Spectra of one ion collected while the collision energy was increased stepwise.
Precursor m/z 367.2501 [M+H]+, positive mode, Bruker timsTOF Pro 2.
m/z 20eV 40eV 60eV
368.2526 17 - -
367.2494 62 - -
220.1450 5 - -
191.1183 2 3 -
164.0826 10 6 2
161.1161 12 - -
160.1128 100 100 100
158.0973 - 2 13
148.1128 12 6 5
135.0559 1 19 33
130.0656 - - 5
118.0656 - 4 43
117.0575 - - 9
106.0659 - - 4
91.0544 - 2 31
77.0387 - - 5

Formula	C22H30N4O
Smiles	CC(C)(C)n1nc(C2CC2)cc1C(=O)NCc1ccccc1N1CCCC1
